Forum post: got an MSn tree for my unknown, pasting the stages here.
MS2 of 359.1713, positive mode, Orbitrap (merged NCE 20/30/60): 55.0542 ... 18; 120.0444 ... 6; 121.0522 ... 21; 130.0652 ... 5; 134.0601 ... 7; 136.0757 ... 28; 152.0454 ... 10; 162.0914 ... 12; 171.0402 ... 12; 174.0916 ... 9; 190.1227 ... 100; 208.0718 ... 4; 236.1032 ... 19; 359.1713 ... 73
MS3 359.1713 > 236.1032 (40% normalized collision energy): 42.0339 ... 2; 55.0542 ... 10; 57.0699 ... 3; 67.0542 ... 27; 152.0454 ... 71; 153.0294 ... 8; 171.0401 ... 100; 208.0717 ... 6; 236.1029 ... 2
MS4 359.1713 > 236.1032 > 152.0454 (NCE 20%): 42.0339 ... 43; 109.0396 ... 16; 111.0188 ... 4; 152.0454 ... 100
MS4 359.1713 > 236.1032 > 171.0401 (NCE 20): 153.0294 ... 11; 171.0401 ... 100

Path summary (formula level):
C18H23N4O4+ -(C7H9NO)-> C11H14N3O3+ -(C5H8O)-> C6H6N3O2+
ADDUCT	[M+H]+
FORMULA	C18H22N4O4
SMILES	n1(C)cc(C(=O)NC2CCN(c3ccccc3OC)CC2)c(=O)[nH]c1=O
